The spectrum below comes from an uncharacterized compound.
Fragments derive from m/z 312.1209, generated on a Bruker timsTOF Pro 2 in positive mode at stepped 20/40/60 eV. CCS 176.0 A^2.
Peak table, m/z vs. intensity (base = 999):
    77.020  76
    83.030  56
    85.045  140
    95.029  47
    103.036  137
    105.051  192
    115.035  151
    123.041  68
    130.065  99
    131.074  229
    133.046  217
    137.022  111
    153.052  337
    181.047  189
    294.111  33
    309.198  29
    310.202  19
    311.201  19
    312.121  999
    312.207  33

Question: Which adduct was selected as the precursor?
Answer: [M+H-NH3]+
Question: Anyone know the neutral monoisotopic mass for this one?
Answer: 328.1399
Question: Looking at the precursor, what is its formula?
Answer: C16H17F3NO2+
Question: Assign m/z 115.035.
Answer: C6H5F2+
Question: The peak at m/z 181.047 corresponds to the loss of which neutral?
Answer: C9H9N
Question: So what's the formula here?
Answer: C16H19F3N2O2
Question: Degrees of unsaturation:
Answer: 7
Question: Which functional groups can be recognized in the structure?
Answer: amide; primary amine; benzene ring; trifluoromethyl
Question: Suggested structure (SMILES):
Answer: NC1c2ccccc2CC1NC(=O)C1(C(F)(F)F)CCOCC1
